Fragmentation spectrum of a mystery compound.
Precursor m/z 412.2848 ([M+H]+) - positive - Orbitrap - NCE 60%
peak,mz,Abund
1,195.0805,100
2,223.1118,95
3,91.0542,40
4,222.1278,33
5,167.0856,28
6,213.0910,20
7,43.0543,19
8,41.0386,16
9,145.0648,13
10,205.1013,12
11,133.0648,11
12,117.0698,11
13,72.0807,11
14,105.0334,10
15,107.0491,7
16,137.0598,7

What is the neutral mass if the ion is [M+H]+? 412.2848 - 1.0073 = 411.2775 Da.
Only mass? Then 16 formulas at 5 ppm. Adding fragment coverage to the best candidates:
C26H37NO3 +0.4 ppm, 97%
C19H37N7OS -1.2 ppm, 32%
C21H38ClN5O +2.5 ppm, 35%
C20H38N5O2P +2.9 ppm, 33%
C19H34FN7O2 +4.2 ppm, 33%
Of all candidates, C26H37NO3 explains the product ions best (+0.4 ppm, RDBE 9).
So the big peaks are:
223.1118 C16H15O+, loss of C10H23NO2
213.0910 C14H13O2+, loss of C12H25NO
205.1013 C16H13+, loss of C10H25NO3
195.0805 C14H11O+, loss of C12H27NO2
167.0856 C13H11+, loss of C13H27NO3
145.0648 C10H9O+, loss of C16H29NO2
91.0542 C7H7+, loss of C19H31NO3; benzyl/tropylium
43.0543 C3H7+, loss of C23H31NO3
41.0386 C3H5+, loss of C23H33NO3
Fragment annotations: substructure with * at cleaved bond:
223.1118 *CCC(c1ccccc1)c1cc(CO)ccc1*
213.0910 *Oc1ccc(CO)cc1C(*)c1ccccc1
195.0805 *c1ccc(CO)cc1C(*)c1ccccc1
91.0542 *C(*)c1ccccc1
The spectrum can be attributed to Fesoterodine, C26H37NO3, CC(C)C(=O)Oc1ccc(CO)cc1C(CCN(C(C)C)C(C)C)c1ccccc1.
